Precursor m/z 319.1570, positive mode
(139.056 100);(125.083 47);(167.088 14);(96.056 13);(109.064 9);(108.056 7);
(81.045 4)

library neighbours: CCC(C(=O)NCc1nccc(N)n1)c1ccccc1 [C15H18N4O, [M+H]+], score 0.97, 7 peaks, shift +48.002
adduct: [M+H]+
neutral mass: 318.1492
candidate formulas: C16H19FN4O2 (+1.6 ppm), C19H18N4O (+5.2 ppm), C13H23FN4O2S (-9.0 ppm); 37 CHNOPSFCl formulas within 10 ppm
formula: C16H19FN4O2
fragments: 167.088 C10H12FO+; 139.056 C8H8FO+; 109.064 C7H9O+
rdbe: 9
groups: amide; methoxy; benzene ring; pyrimidine; aryl fluoride
smiles: COc1ccc(CC(C)C(=O)NCc2nccc(N)n2)cc1F
instrument: Bruker timsTOF Pro 2
collision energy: 40 eV
ccs: 166.4
